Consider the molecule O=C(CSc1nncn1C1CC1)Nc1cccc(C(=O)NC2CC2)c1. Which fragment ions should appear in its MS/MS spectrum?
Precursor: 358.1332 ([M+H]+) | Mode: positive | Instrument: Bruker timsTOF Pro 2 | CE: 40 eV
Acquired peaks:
Peak | M/Z | abundance
1 | 120.046 | 12
2 | 132.045 | 49
3 | 154.044 | 26
4 | 160.040 | 20
5 | 164.017 | 13
6 | 182.039 | 38
7 | 192.012 | 100
8 | 301.077 | 9
CCS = 182.5
